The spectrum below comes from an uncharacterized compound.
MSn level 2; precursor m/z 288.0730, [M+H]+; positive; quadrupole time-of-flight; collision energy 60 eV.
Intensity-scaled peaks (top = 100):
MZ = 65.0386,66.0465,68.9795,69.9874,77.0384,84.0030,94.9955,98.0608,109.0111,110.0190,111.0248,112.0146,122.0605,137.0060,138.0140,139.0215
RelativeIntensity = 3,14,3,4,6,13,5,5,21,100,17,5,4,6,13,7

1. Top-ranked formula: C12H17NO3S2
2. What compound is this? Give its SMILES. Cc1sc(C(=O)N2CCCC2)cc1CS(C)(=O)=O
